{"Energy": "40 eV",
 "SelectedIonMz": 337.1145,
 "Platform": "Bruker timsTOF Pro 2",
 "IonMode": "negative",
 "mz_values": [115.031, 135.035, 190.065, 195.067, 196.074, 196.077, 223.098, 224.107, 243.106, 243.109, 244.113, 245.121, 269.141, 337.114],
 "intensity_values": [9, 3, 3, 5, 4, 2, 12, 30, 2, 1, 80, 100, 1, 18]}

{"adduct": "[M-H]-", "neutral_mass": "338.1213", "formula": "C15H19FN4O2S", "precursor_ion": "C15H18FN4O2S-", "fragments": "245.121 C13H14FN4-; 223.098 C13H11N4-; 195.067 C11H7N4-", "smiles": "C1CCc2nnc(-c3ccc(F)c(NS(=O)(=O)CC)c3)n2CC1"}
